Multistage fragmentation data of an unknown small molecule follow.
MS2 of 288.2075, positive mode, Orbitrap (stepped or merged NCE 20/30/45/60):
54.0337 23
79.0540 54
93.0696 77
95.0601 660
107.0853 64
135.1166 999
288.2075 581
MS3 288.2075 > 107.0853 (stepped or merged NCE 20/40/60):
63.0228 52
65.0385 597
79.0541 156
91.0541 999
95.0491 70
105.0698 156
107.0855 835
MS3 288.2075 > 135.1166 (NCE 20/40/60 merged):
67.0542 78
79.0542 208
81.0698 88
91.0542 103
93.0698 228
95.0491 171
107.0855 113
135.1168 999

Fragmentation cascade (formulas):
C17H26N3O+ -(C9H15N3O)-> C8H11+
C17H26N3O+ -(C7H11N3O)-> C10H15+
Q: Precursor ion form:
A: [M+H]+
Q: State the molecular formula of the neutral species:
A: C17H25N3O
Q: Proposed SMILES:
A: CN(Cc1nccn1C)C(=O)C12CC3CC(CC(C3)C1)C2
